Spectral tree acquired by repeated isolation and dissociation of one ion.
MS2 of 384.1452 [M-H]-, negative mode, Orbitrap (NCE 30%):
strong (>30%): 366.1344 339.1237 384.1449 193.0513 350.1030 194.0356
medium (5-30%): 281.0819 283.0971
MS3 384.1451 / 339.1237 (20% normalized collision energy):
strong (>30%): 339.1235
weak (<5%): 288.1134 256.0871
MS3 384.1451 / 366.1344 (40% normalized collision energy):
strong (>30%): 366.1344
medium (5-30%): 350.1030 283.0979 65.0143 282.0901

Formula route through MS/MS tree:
C22H18N5O2-, minus CH3NO gives C21H15N4O-
C22H18N5O2-, minus H2O gives C22H16N5O-
1. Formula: C22H19N5O2
2. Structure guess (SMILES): Cc1ccc(C(=O)NC2CC2)cc1-n1ncc(C(=O)c2cccc(C#N)c2)c1N
3. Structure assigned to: Acumapimod
